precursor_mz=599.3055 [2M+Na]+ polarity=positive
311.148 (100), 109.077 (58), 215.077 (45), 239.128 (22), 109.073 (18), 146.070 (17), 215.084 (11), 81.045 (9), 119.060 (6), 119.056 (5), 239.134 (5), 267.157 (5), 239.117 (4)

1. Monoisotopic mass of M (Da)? 288.1586
2. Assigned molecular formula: C15H20N4O2
3. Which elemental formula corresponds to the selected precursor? C30H40N8NaO4+
4. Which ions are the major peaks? 311.148 C15H20N4NaO2+; 146.070 C8H8N3+; 109.077 C6H9N2+
5. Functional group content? carboxylic acid; tertiary amine; pyridine; imidazole
6. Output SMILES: CCn1ccnc1CN(CCC(=O)O)Cc1cccnc1
7. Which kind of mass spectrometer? Bruker timsTOF Pro 2
8. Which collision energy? 60 eV
9. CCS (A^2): 230.2
